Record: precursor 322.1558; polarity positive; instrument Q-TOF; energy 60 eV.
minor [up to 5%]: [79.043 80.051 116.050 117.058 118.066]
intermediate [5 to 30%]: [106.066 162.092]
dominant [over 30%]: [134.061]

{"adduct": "[M+H]+", "candidate_formulas": "C13H25Cl2N5 (-0.6 ppm), C11H21ClFN7O (+1.6 ppm), C19H19N3O2 (+2.5 ppm), C10H22F3N3O5 (-8.2 ppm); 33 CHNOPSFCl formulas within 10 ppm", "formula": "C19H19N3O2", "fragments": "162.092 C10H12NO+; 134.061 C8H8NO+; 106.066 C7H8N+; 80.051 C5H6N+", "rdbe": "12", "smiles": "O=C(NC1CCCOC1c1ccncc1)c1cc2ccccn2c1"}
